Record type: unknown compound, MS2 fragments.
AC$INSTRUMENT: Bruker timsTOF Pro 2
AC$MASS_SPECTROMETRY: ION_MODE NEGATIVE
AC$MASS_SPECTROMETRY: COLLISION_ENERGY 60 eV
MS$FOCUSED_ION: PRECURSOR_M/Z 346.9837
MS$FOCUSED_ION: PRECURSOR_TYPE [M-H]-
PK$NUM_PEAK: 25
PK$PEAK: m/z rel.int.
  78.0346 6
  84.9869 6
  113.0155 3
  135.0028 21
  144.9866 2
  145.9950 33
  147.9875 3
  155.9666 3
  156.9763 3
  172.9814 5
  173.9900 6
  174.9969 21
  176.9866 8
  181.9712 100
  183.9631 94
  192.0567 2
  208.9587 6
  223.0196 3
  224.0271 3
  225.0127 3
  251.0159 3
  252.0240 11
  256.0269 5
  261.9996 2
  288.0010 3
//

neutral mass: 347.9906
precursor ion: C14H8ClN4OS2-
formula: C14H9ClN4OS2
smiles: O=C(Nc1ccc(Sc2nncs2)c(Cl)c1)c1ccncc1
